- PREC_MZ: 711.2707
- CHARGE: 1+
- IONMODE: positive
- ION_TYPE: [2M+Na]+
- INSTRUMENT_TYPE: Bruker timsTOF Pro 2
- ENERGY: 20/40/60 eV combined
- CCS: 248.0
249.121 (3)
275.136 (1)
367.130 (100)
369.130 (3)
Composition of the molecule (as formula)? C15H24N2O5S. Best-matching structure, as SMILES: CN(C)C(=O)C1CCC(C(=O)N(C2CC2)C2CCS(=O)(=O)C2)O1. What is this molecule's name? (2S,5R)-N2-cyclopropyl-N2-(1,1-dioxo-1lambda6-thiolan-3-yl)-N5,N5-dimethyloxolane-2,5-dicarboxamide.
